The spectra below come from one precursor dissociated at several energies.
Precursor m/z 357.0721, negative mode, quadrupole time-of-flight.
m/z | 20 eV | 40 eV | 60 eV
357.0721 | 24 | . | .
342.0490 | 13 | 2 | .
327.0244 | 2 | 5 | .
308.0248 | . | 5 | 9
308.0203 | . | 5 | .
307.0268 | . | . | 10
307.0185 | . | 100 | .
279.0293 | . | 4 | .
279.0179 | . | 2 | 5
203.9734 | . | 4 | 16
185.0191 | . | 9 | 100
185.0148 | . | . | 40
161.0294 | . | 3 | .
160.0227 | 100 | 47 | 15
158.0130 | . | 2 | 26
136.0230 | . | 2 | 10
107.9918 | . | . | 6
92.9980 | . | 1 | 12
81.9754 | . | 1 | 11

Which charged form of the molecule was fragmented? [M-H]-. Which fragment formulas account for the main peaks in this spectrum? 342.0490 C17H11FN2O3S-; 307.0185 C16H7N2O3S-; 160.0227 C9H6NS-; 81.9754 C3NS-. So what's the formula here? C18H15FN2O3S. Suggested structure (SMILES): COc1cc(F)c(NC(=O)c2cnc(-c3ccccc3)s2)cc1OC.
